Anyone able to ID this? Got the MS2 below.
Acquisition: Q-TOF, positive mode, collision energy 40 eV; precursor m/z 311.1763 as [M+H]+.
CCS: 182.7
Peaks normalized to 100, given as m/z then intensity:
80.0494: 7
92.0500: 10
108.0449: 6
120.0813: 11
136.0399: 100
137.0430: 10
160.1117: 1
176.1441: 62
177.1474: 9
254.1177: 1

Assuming [M+H]+, subtracting the adduct gives 311.1763 - 1.0073 = 310.1690 Da for the neutral.
Considering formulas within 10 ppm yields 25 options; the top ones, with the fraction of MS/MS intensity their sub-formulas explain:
C16H23FN2O3 -0.8 ppm, 87%
C19H22N2O2 +2.9 ppm, 87%
C12H19FN8O +7.9 ppm, 45%
C16H26N2O2S -8.0 ppm, 87%
Result: C19H22N2O2 (+2.9 ppm, RDBE 10). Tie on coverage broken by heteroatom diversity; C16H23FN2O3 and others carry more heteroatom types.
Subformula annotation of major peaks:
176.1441 C12H18N+, loss of C7H5NO2
136.0399 C7H6NO2+, loss of C12H17N
120.0813 C8H10N+, loss of C11H13NO2
92.0500 C6H6N+, loss of C13H17NO2
80.0494 C5H6N+, loss of C14H17NO2
Substructure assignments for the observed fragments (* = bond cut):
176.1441 *N1CCc2cc(C(C)(C)C)ccc21
136.0399 *C(=O)c1c[nH]c(C)cc1=O
120.0813 *c1ccc2c(c1)CCN2*
Our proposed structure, Cc1cc(=O)c(C(=O)N2CCc3cc(C(C)(C)C)ccc32)c[nH]1, matches the formula C19H22N2O2.
